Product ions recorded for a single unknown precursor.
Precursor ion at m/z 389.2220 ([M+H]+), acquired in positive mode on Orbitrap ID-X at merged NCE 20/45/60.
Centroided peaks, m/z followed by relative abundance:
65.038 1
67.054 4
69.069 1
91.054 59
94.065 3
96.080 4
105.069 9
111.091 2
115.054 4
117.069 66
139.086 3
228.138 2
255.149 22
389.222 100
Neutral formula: C25H28N2O2. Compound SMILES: c1ccc(CC2COC(C3(C4=NC(Cc5ccccc5)CO4)CCCC3)=N2)cc1.
